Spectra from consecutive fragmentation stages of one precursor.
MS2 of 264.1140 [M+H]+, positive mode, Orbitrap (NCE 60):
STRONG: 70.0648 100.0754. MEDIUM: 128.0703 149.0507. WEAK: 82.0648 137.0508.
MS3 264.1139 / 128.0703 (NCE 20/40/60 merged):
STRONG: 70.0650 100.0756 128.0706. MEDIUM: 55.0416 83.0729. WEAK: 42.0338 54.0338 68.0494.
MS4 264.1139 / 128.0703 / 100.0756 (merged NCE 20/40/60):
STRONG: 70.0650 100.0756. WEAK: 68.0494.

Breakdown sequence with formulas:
C13H15FN3O2+, minus C7H5FN2 gives C6H10NO2+, minus CO gives C5H10NO+
- Identify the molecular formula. C13H14FN3O2
- Write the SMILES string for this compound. O=C(O)C1CCCN1Cc1nc2c(F)cccc2[nH]1
